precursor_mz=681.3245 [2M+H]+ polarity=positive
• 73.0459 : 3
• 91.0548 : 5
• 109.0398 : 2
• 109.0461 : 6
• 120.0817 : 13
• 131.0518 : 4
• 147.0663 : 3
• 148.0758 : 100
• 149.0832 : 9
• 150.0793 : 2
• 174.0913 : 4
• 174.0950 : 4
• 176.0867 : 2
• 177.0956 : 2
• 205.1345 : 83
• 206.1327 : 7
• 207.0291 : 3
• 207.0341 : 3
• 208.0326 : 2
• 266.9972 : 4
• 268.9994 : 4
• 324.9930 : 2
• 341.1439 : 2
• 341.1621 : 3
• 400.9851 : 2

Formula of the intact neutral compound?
C20H21FN2O2
What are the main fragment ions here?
174.0913 C11H12NO+; 148.0758 C9H10NO+; 91.0548 C7H7+
Any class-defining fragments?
91.0548 = benzyl/tropylium
Which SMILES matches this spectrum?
CNC(=O)c1ccc(CN(C(=O)Cc2ccccc2F)C2CC2)cc1
MS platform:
Bruker timsTOF Pro 2
CE:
60 eV
Collision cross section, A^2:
241.1
